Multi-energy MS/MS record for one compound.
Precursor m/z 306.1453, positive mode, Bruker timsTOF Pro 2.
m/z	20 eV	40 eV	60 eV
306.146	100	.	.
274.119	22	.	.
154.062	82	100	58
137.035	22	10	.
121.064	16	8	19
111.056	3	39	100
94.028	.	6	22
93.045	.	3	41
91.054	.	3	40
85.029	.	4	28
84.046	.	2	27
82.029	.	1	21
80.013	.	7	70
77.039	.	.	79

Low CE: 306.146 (C15H20N3O4+) most intense. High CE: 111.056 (C5H7N2O+) most intense.
adduct: [M+H]+
fragments: 274.119 C14H16N3O3+, 154.062 C6H8N3O2+, 137.035 C6H5N2O2+, 121.064 C8H9O+, 111.056 C5H7N2O+, 94.028 C5H4NO+, 93.045 C5H5N2+, 91.054 C7H7+
formula: C15H19N3O4
smiles: CCc1ccc(C(COC)NC(=O)c2ccc(=O)n(C)n2)o1
